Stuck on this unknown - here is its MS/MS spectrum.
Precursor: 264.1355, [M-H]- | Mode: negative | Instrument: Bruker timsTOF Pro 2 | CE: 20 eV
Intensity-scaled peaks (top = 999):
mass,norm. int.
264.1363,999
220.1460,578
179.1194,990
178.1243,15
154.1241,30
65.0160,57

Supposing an [M-H]- ion, M works out to 264.1355 + 1.0073 = 265.1428 Da.
For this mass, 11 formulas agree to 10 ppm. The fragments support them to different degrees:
C13H19N3O3 +0.5 ppm, 97%
C10H20FN3O4 -3.8 ppm, 5%
C7H20N7O2P +4.4 ppm, 64%
C11H24NO4P -5.7 ppm, 5%
C11H18F3N3O +9.7 ppm, 65%
Unlike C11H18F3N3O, C13H19N3O3 can explain m/z 220.1460, namely as C12H18N3O-.
On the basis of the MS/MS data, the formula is C13H19N3O3 (+0.5 ppm; 6 rings and double bonds).
Interpreting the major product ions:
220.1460 C12H18N3O-, loss of carbon dioxide (CO2)
154.1241 C9H16NO-, loss of C4H2N2O2
65.0160 C3HN2-, loss of C10H17NO3
Fragment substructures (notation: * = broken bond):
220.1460 *c1cc(NC(=O)C2(C)CCCCCC2)n[nH]1
154.1241 *NC(=O)C1(C)CCCCCC1
65.0160 *c1cc(*)[nH]n1
The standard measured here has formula C13H19N3O3 and structure CC1(C(=O)Nc2cc(C(=O)O)[nH]n2)CCCCCC1.
